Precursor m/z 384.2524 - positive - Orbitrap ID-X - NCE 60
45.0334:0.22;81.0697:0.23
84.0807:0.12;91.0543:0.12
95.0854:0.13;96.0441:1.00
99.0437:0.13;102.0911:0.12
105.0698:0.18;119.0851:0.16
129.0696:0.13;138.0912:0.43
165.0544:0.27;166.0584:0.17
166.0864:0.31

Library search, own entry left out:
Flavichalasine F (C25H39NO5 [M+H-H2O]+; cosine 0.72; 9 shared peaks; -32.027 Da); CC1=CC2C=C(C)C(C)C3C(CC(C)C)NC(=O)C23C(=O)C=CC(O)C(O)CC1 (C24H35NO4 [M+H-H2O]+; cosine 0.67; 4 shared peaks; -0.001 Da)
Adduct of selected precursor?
[M+H-2H2O]+
Provide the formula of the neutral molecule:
C24H37NO5
Formula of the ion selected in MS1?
C24H34NO3+
Class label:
Cytochalasans / Aspochalasins
Where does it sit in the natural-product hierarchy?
Alkaloids > Pseudoalkaloids > Cytochalasan alkaloids
Inferred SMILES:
C123C(=O)CC(O)C(O)C(O)CCC(C)=CC1C=C(C)C(C)C2C(CC(C)C)NC3=O
